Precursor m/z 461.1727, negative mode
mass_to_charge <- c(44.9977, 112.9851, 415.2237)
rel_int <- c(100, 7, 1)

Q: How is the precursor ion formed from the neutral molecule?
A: [M+HCOO]-
Q: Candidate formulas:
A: C20H27F3N2O2S (-0.1 ppm), C19H30Cl2N4O2 (-0.2 ppm), C22H25FN2O5 (-0.6 ppm), C11H27ClFN10O2P (+3.9 ppm), C12H26ClF5N6O2 (+4.6 ppm); 68 CHNOPSFCl formulas within 5 ppm
Q: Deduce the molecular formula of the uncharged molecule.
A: C22H25FN2O5
Q: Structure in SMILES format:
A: CN(CCOc1ccccc1F)C(=O)C1CC(O)CN1C(=O)OCc1ccccc1
Q: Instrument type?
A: Orbitrap ID-X
Q: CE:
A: 20% (normalized)
